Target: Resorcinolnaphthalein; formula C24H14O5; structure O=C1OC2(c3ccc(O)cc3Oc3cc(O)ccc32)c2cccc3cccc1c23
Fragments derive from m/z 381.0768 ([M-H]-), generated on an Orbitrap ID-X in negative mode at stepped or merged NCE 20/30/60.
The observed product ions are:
{"masses": [335.0697,336.0778,337.0856,381.0751],
 "heights": [0.16,0.85,1.00,0.14],
 "label": ["C23H11O3-","C23H12O3-","C23H13O3-","C24H13O5-"]}
